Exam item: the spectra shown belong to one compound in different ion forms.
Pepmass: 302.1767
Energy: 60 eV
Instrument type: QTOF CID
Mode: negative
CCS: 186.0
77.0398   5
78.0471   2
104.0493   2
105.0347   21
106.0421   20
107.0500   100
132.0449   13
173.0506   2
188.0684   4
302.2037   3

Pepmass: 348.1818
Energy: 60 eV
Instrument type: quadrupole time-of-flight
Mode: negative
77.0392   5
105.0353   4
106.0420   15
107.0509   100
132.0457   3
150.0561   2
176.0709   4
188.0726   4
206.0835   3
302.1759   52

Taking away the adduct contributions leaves 303.1840 from 302.1767 as [M-H]-, 303.1836 from 348.1818 as [M+HCOO]-.
Question: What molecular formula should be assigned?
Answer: C18H25NO3
Question: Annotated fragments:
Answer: from the [M-H]- precursor, 132.0449 C8H6NO-; 107.0500 C7H7O-; 106.0421 C7H6O-; 105.0347 C7H5O-; 77.0398 C6H5-
Question: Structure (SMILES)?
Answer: Cc1ccc(O)cc1C(=O)NC1CCOC2(CCCCC2)C1
Question: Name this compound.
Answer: 5-hydroxy-2-methyl-N-{1-oxaspiro[5.5]undecan-4-yl}benzamide
